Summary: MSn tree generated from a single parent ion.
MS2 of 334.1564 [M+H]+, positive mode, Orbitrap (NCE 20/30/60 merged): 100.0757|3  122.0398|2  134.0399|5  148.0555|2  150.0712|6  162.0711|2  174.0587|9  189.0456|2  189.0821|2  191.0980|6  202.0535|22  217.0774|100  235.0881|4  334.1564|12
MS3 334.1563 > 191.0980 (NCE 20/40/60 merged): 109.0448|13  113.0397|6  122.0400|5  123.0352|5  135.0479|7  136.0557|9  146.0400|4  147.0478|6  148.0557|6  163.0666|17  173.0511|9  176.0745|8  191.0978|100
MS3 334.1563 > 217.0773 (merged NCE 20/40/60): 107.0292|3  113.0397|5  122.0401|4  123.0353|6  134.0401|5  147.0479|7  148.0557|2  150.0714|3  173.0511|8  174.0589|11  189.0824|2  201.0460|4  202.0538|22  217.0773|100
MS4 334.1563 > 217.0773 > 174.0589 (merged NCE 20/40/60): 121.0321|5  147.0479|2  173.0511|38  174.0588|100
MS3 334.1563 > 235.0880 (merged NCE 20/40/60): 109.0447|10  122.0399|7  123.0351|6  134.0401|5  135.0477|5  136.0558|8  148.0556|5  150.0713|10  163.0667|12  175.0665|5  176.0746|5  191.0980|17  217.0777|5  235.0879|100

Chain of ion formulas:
C17H21FN3O3+ -(C6H9NO3)-> C11H12FN2+
C17H21FN3O3+ -(C5H11NO2)-> C12H10FN2O+ -(C2H3O)-> C10H7FN2+
- Assigned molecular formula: C17H20FN3O3
- Structure, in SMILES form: CCc1c(C(=O)NCC(C)CC(=O)O)cnn1-c1ccc(F)cc1
